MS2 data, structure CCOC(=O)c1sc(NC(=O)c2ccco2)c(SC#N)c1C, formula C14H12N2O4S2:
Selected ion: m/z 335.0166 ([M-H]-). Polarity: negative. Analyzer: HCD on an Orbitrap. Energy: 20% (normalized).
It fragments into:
|| m/e || Intensity (%) ||
|| 335.0148 || 100 ||
|| 240.0025 || 26 ||
|| 261.9865 || 6 ||
|| 126.9857 || 3 ||
|| 288.9733 || 3 ||
|| 306.9839 || 2 ||
